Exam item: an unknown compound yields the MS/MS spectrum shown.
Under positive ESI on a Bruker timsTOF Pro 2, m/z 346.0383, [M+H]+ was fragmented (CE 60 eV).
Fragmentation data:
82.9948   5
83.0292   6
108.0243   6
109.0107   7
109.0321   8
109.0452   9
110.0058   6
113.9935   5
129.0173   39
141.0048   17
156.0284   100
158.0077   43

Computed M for [M+H]+: 346.0383 - 1.0073 = 345.0310
Searched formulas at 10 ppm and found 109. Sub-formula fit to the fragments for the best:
C14H5F2N5O4 +0.2 ppm, 100%
C10H10F3NO9 +0.7 ppm, 100%
C12H7F4N5OS +0.8 ppm, 100%
C14H13F2NO3S2 +1.5 ppm, 100%
C11H6F3N5O5 -3.1 ppm, 100%
Fragments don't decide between C14H13F2NO3S2 and C14H5F2N5O4 here. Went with C14H13F2NO3S2 (+1.5 ppm, RDBE 8).
Main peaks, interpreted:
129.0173 C6H6FS+, loss of C8H8FNO3S
113.9935 C5H3FS+, loss of C9H11FNO3S
109.0452 C7H6F+, loss of C7H8FNO3S2; fluorobenzyl
109.0107 C6H5S+, loss of C8H9F2NO3S
108.0243 C6H3FN+, loss of C8H11FO3S2
So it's Cc1cc(S(=O)(=O)Nc2ccc(S(C)=O)c(F)c2)ccc1F, which fits C14H13F2NO3S2.
